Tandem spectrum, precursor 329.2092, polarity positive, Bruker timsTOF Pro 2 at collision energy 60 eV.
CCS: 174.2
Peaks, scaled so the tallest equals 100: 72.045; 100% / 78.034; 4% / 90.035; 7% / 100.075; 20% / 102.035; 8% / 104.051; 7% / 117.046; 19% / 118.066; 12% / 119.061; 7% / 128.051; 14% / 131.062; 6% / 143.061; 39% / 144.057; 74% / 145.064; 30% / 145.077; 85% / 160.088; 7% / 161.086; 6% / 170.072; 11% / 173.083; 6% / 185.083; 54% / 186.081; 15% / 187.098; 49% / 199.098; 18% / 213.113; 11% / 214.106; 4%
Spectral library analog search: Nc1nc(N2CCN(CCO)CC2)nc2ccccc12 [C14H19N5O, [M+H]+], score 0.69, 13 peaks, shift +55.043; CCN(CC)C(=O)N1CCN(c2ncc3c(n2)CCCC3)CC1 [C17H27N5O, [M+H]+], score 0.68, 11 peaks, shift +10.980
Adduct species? [M+H]+
Formulas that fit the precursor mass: C17H24N6O (+2.3 ppm), C22H26F2 (+5.1 ppm), C19H30F2S (-5.2 ppm), C21H28O3 (-5.9 ppm), C12H24F4N6 (+6.3 ppm); 25 CHNOPSFCl formulas within 10 ppm
Elemental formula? C17H24N6O
Assigned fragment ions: 187.098 C10H11N4+, 185.083 C10H9N4+, 144.057 C8H6N3+, 100.075 C5H10NO+, 72.045 C3H6NO+
Which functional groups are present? urea; benzene ring; piperazine; pyrimidine
Structural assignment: CCN(CC)C(=O)N1CCN(c2nc(N)c3ccccc3n2)CC1
